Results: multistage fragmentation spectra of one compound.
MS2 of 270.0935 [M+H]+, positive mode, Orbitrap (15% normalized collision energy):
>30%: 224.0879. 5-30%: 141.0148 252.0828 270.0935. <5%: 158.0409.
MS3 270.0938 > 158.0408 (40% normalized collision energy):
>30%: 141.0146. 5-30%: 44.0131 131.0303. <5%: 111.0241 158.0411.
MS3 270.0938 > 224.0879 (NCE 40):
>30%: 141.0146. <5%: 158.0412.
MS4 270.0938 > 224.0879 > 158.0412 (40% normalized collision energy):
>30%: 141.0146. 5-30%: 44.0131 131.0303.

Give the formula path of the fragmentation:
C13H14F2NO3+ -(C6H8O2)-> C7H6F2NO+
C13H14F2NO3+ -(CH2O2)-> C12H12F2NO+ -(C5H6)-> C7H6F2NO+
Formula: C13H13F2NO3
Smiles: C(=O)(O)C1(NC(=O)c2cc(F)ccc2F)CCCC1
